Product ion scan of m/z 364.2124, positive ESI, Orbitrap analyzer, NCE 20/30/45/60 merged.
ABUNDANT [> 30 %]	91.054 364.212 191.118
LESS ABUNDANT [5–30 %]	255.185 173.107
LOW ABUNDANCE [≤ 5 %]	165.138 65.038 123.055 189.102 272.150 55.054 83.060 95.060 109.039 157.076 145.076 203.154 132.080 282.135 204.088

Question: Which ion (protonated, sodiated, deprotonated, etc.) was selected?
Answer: [M+H]+
Question: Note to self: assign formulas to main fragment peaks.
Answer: 191.118 C11H15N2O+, 173.107 C11H13N2+, 165.138 C10H17N2+, 123.055 C6H7N2O+, 91.054 C7H7+
Question: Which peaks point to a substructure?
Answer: 91.054 = benzyl/tropylium
Question: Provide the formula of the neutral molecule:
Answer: C21H25N5O
Question: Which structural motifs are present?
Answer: amide, benzene ring, pyrazole
Question: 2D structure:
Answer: C1(c2nn(C)cc2C(=O)Nc2cnn(Cc3ccccc3)c2)CCCCC1
